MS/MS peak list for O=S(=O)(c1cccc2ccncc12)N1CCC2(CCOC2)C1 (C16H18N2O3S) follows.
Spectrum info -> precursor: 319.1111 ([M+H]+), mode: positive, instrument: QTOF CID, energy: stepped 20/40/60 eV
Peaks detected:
productMz 77.040 | RelativeIntensity 2
productMz 102.047 | RelativeIntensity 5
productMz 103.054 | RelativeIntensity 7
productMz 126.092 | RelativeIntensity 7
productMz 128.050 | RelativeIntensity 12
productMz 129.058 | RelativeIntensity 77
productMz 146.060 | RelativeIntensity 10
productMz 194.028 | RelativeIntensity 7
productMz 319.112 | RelativeIntensity 100
